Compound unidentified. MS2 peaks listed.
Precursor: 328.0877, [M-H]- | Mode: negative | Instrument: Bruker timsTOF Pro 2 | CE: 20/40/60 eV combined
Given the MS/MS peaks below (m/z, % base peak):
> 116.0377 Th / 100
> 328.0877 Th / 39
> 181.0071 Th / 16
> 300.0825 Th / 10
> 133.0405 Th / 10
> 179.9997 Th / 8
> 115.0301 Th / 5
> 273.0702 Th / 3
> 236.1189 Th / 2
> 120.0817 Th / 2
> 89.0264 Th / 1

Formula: C15H15N5O2S
Groups: aniline nitrogen; sulfonamide; benzene ring
Smiles: N(c1c(C)cccc1C)S(=O)(=O)c1cccc(-n2cnnn2)c1
